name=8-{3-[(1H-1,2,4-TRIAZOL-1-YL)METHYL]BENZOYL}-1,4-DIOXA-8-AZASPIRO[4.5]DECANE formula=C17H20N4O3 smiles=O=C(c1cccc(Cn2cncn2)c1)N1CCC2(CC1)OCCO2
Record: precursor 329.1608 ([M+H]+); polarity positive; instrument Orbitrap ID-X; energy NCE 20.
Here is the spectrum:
| m/z | rel. int. |
|---|---|
| 83.049 | 100 |
| 99.044 | 18 |
| 127.075 | 39 |
| 186.066 | 10 |
| 203.092 | 34 |
| 215.092 | 9 |
| 230.093 | 3 |
| 260.128 | 7 |
| 267.124 | 6 |
| 285.135 | 7 |
| 329.160 | 46 |
